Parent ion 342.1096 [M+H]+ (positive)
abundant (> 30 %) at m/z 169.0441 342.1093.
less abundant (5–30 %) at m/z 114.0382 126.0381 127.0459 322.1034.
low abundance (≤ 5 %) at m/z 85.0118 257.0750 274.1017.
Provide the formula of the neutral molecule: C15H17F2N3O2S
What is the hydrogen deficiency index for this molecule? 8
Identify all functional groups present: urea, benzene ring, thiazole
What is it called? 1-{[3-(difluoromethoxy)phenyl]methyl}-3-[(2,4-dimethyl-1,3-thiazol-5-yl)methyl]urea
What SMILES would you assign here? Cc1nc(C)c(CNC(=O)NCc2cccc(OC(F)F)c2)s1
Instrument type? Bruker timsTOF Pro 2
CE: 20/40/60 eV combined
